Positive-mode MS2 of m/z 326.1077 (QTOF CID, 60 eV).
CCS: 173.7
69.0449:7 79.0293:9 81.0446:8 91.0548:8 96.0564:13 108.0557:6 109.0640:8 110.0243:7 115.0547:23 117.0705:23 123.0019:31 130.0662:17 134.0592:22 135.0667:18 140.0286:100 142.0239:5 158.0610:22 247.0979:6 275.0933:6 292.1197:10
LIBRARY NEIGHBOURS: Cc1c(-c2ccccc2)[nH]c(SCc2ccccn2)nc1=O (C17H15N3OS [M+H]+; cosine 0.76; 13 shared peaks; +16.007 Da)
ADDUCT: [M+H]+
NEUTRAL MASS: 325.0997
CANDIDATE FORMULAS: C16H15N5OS (+2.1 ppm), C13H19N5OS2 (-8.2 ppm), C12H18ClF6N (-8.5 ppm); 58 CHNOPSFCl formulas within 10 ppm
FORMULA: C16H15N5OS
FRAGMENTS: 140.0286 C5H6N3S+; 123.0019 C5H3N2S+; 108.0557 C5H6N3+; 96.0564 C4H6N3+; 81.0446 C4H5N2+; 79.0293 C4H3N2+
SMILES: n1ccc(N)nc1CSc1nc(=O)c(C)c(-c2ccccc2)[nH]1
